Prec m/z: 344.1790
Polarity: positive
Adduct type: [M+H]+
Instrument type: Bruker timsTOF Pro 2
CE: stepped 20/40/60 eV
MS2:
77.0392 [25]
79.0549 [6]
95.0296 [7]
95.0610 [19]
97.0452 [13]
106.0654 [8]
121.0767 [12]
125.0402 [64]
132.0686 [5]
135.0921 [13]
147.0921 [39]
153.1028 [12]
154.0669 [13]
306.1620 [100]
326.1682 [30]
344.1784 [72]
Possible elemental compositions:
C17H27FNO3P (+1.4 ppm), C16H23F2N3O3 (+2.8 ppm), C17H30NO2PS (-5.1 ppm), C13H25ClF3N5 (-9.7 ppm); 43 CHNOPSFCl formulas within 10 ppm
Best-fit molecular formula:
C16H23F2N3O3
Parent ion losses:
H2O (water) to 326.1682
What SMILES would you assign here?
C(F)(F)(C(=O)N1CC(CO)C(c2cnn(C)c2)C1)C1(O)CCCC1
